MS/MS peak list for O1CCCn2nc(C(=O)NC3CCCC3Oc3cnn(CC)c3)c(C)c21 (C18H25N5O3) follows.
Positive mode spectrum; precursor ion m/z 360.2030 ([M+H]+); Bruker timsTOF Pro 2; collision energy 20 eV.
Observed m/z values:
165.0665 [75%] | 179.1193 [6%] | 182.0935 [4%] | 248.1405 [26%] | 342.1927 [4%] | 360.2036 [100%]
CCS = 190.1
